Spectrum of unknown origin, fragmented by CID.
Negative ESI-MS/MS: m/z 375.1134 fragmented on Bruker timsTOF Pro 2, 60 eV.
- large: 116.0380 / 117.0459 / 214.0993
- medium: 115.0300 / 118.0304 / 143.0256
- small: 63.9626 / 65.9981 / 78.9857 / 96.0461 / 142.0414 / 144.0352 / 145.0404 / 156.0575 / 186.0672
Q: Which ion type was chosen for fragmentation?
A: [M-H]-
Q: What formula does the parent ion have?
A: C17H19N4O4S-
Q: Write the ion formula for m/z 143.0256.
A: C8H3N2O-
Q: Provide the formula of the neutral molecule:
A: C17H20N4O4S
Q: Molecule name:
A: N-(1,1-dioxo-1lambda6-thiolan-3-yl)-1-(pyrrolidine-1-carbonyl)imidazo[1,5-a]pyridine-3-carboxamide
Q: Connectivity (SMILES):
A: O=C(NC1CCS(=O)(=O)C1)c1nc(C(=O)N2CCCC2)c2ccccn12
